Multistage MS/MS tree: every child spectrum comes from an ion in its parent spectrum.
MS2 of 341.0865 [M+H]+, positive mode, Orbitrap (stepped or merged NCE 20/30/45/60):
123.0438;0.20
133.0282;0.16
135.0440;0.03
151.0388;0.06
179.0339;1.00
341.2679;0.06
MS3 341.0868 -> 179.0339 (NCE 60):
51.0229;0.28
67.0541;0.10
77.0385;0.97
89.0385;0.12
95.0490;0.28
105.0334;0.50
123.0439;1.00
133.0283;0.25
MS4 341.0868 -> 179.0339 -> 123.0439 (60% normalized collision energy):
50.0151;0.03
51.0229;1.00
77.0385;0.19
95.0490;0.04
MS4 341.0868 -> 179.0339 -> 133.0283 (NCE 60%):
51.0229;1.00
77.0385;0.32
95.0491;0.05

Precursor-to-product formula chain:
C15H17O9+ -(C6H10O5)-> C9H7O4+ -(C2O2)-> C7H7O2+
C15H17O9+ -(C6H10O5)-> C9H7O4+ -(CH2O2)-> C8H5O2+
Question: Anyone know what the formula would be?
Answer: C15H16O9
Question: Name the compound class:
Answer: Coumarins and derivatives
Question: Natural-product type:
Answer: Shikimates and Phenylpropanoids / Coumarins / Simple coumarins
Question: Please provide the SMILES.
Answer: O=c1ccc2cc(O)c(OC3OC(CO)C(O)C(O)C3O)cc2o1
Question: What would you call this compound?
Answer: Cichoriin
Question: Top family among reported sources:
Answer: Asteraceae
